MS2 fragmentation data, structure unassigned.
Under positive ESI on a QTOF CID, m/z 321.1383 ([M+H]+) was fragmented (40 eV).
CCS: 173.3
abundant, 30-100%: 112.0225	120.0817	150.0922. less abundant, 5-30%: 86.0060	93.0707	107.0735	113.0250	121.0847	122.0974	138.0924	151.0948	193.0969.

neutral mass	320.1307
precursor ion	C15H21N4O2S+
fragments	150.0922 C9H12NO+, 120.0817 C8H10N+, 112.0225 C5H6NS+
formula	C15H20N4O2S
rdbe	8
groups	methoxy, urea, pyridine, thiazole
name	1-[(2-methoxy-4,6-dimethylpyridin-3-yl)methyl]-3-[1-(1,3-thiazol-2-yl)ethyl]urea
smiles	COc1nc(C)cc(C)c1CNC(=O)NC(C)c1nccs1
